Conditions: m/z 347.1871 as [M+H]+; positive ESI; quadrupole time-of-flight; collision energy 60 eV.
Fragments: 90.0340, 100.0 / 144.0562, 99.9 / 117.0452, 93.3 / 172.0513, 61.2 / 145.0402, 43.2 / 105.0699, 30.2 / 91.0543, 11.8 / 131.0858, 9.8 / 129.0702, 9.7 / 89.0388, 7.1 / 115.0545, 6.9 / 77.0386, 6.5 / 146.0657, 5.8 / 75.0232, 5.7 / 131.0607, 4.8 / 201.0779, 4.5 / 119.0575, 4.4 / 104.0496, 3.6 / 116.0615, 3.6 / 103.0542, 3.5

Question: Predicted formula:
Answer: C21H22N4O
Question: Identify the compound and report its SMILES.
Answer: Cc1ccccc1C1CCN(C(=O)c2cccc(-n3cncn3)c2)CC1
